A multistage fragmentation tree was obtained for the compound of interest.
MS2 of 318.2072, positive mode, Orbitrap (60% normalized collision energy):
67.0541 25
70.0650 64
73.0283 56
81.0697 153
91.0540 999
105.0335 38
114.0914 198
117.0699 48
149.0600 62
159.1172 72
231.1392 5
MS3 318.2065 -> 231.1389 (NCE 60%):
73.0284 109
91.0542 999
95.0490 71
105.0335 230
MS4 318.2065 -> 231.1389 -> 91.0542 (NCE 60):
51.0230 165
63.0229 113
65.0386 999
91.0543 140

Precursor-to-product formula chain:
C19H28NO3+ -(C4H9NO)-> C15H19O2+ -(C8H12O2)-> C7H7+
- Which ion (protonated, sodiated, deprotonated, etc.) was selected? [M+H]+
- Molecular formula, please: C19H27NO3
- How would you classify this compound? Oxazinanes / Morpholines
- Inferred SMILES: O=C(OCCN1CCOCC1)C1(c2ccccc2)CCCCC1
